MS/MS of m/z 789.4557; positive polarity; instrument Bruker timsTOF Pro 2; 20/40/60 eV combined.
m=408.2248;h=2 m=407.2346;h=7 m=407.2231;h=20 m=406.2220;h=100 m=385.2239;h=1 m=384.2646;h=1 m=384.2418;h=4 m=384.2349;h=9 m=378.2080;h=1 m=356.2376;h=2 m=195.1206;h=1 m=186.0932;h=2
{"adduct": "[2M+Na]+", "formula": "C21H29N5O2", "fragments": "406.2220 C21H29N5NaO2+"}
